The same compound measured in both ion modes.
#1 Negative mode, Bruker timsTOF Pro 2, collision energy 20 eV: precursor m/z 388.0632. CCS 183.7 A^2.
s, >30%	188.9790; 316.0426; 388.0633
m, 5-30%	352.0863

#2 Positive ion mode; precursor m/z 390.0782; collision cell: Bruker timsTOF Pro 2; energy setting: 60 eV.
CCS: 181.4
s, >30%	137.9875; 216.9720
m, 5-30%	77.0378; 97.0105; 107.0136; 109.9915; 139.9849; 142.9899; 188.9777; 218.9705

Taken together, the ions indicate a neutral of 389.0705 from 388.0632 as [M-H]-, 389.0709 from 390.0782 as [M+H]+.
What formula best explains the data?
C16H20ClNO6S
MS2 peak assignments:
from the [M+H]+ precursor, 216.9720 C8H6ClO3S+, 188.9777 C7H6ClO2S+, 107.0136 C6H3O2+, 77.0378 C6H5+
Structure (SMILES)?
CS(=O)(=O)c1ccc(Cl)c(C(=O)N(CCC(=O)O)CC2CCCO2)c1
